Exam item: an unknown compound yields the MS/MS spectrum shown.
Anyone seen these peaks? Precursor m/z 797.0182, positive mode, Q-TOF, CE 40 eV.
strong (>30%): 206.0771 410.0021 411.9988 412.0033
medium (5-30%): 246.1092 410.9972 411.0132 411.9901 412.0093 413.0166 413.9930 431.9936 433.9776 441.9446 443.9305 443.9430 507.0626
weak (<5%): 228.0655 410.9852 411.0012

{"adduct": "[2M+Na]+", "formula": "C15H18BrNO4S", "name": "1-[4-(4-bromobenzenesulfinyl)butanoyl]pyrrolidine-3-carboxylic acid", "smiles": "O=C(O)C1CCN(C(=O)CCCS(=O)c2ccc(Br)cc2)C1"}
